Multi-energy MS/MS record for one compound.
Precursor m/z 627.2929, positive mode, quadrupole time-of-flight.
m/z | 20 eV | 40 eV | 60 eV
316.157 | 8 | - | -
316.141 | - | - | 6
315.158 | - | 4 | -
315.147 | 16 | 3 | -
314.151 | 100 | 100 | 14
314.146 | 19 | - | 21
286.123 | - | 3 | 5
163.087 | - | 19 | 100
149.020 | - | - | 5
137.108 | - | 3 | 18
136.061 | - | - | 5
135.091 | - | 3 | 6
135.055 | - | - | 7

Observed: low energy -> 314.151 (C17H20N3O3+) base peak; high energy -> 163.087 (C9H11N2O+) base peak.
{"adduct": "[2M+H]+", "fragments": "314.151 C17H20N3O3+; 163.087 C9H11N2O+; 137.108 C8H13N2+", "formula": "C17H19N3O3", "smiles": "CCn1cc(C(=O)Nc2ccc(CC(=O)O)cc2)c(C2CC2)n1"}
